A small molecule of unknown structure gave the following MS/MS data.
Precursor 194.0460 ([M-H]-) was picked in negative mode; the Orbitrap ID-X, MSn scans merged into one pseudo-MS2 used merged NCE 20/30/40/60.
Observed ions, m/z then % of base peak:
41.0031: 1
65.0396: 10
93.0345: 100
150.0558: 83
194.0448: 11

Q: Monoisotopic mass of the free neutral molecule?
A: 195.0532
Q: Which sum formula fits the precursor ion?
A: C9H8NO4-
Q: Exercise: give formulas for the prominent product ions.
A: 150.0558 C8H8NO2-; 93.0345 C6H5O-; 65.0396 C5H5-
Q: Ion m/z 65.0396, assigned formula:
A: C5H5-
Q: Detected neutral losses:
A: CO2 (carbon dioxide) to 150.0558
Q: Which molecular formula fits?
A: C9H9NO4
Q: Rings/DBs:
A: 6
Q: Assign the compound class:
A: Organic acids and derivatives / Carboxylic acids and derivatives
Q: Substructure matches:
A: carboxylic acid; amide; phenol; benzene ring
Q: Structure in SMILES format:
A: O=C(O)CNC(=O)c1ccccc1O
Q: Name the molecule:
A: Salicyluric acid
